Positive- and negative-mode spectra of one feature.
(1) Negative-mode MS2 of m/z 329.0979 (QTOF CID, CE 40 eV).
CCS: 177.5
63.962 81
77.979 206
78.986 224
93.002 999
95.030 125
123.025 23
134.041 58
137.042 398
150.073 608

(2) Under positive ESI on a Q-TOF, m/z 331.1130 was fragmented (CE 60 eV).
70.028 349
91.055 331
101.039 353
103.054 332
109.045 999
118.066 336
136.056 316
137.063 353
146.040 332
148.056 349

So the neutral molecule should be 330.1052 from 329.0979 as [M-H]-; 330.1057 from 331.1130 as [M+H]+.
FORMULA: C14H19FN2O4S
FRAGMENTS: from the [M+H]+ precursor, 148.056 C9H7FN+; 118.066 C8H8N+; 109.045 C7H6F+; 101.039 C8H5+; 70.028 C3H4NO+
SMILES: CS(=O)(=O)CCNC(=O)N1CCOC(c2cccc(F)c2)C1
